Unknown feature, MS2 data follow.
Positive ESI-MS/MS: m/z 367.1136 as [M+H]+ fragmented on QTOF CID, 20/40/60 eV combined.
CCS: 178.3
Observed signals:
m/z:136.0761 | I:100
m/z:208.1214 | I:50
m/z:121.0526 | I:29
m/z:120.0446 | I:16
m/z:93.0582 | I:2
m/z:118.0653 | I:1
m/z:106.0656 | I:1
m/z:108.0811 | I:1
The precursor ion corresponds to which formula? C17H20FN2O4S+. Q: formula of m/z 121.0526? C7H7NO+. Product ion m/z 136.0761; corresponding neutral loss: C9H10FNO3S. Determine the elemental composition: C17H19FN2O4S. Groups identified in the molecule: amide; methoxy; aniline nitrogen; sulfonamide; benzene ring; aryl fluoride. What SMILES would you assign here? CCNC(=O)CN(c1ccccc1OC)S(=O)(=O)c1ccc(F)cc1.
